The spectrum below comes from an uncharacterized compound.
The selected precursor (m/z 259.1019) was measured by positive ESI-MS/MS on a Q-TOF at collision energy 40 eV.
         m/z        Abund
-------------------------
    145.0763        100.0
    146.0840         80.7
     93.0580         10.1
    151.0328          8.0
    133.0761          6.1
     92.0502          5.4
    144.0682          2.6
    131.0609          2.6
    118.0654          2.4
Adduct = [M+H]+
Formula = C13H14N4S
Name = 5-methyl-N-({8-methylimidazo[1,2-a]pyridin-3-yl}methyl)-1,3-thiazol-2-amine
Smiles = Cc1cnc(NCc2cnc3c(C)cccn23)s1
